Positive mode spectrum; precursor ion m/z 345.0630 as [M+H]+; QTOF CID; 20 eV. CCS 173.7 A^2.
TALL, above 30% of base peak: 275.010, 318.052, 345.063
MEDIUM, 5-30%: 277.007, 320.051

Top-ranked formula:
C13H11F3N4O2S
Assign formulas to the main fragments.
318.052 C12H11F3N3O2S+; 275.010 C10H6F3N2O2S+
Which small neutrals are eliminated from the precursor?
CHN (hydrogen cyanide) to 318.052
Moieties:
nitrile; sulfonamide; benzene ring; pyrazole; trifluoromethyl
Molecular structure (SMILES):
CN(CC#N)S(=O)(=O)c1cnn(-c2cccc(C(F)(F)F)c2)c1
